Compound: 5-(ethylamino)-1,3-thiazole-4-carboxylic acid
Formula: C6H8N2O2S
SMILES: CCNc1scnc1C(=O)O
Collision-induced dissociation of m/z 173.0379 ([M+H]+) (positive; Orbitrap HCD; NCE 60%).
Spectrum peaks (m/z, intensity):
mz,intensity,formula
137.0163,999,C6H5N2S+
127.0319,31,C5H7N2S+
126.9956,369,C4H3N2OS+
121.0392,106,
111.9847,198,C4H2NOS+
110.0055,28,C5H4NS+
103.0287,34,
100.0211,42,
99.0008,115,C3H3N2S+
98.0055,23,C4H4NS+
95.0235,66,
86.0054,24,C3H4NS+
83.9898,131,C3H2NS+
74.0055,60,
68.0491,26,
67.0412,43,
58.0284,137,
56.0492,27,
55.0288,301,
44.9791,123,
